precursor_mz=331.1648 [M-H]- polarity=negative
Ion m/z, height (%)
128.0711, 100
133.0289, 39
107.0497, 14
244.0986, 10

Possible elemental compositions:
C18H27ClF2O (+0.7 ppm), C16H26F2N2OS (-4.0 ppm), C18H24N2O4 (-4.6 ppm); 19 CHNOPSFCl formulas within 5 ppm
Formula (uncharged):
C18H24N2O4
Give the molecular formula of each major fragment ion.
133.0289 C8H5O2-, 128.0711 C6H10NO2-, 107.0497 C7H7O-
Known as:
2-(3-hydroxyphenyl)-1-[4-(morpholine-4-carbonyl)piperidin-1-yl]ethan-1-one
Give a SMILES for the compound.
O=C(Cc1cccc(O)c1)N1CCC(C(=O)N2CCOCC2)CC1
Which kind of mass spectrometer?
Orbitrap ID-X
Energy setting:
60% (normalized)
